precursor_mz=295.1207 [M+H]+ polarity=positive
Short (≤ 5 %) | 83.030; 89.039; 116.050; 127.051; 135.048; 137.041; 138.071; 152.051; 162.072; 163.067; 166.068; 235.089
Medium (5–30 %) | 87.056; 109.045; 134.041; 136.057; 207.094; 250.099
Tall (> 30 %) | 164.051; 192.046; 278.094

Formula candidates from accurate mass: C13H15FN4O3 (+2.1 ppm), C12H19FO7 (+6.6 ppm), C13H18ClF3N2 (+8.0 ppm); 31 CHNOPSFCl formulas within 10 ppm
Which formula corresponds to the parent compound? C13H15FN4O3
Identify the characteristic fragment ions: 109.045 = fluorobenzyl
SMILES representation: Cc1c(F)cc(C(N)=O)cc1NCC(=O)N1CCNC1=O
MS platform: Bruker timsTOF Pro 2
Energy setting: stepped 20/40/60 eV
CCS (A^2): 235.7
